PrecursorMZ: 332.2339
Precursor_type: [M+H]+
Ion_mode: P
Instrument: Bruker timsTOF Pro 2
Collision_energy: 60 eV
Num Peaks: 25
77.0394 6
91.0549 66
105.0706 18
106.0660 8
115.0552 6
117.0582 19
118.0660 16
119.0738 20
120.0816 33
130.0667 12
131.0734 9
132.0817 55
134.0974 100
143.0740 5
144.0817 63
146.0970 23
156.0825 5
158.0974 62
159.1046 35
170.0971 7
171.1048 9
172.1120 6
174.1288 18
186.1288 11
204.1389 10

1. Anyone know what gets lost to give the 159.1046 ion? C8H17N2O2
2. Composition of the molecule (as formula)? C19H29N3O2
3. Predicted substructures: amide; tertiary amine; aniline nitrogen; benzene ring; piperidine
4. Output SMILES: CC(Nc1ccccc1CN1CCCC(C(N)=O)C1)C1CCOC1
